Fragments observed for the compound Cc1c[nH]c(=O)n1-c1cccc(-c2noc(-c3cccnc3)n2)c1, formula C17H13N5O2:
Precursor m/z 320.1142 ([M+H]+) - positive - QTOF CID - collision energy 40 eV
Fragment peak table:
- tall (> 30 %): 78.0350 [C5H4N+], 106.0296
- medium (5–30 %): 199.0750
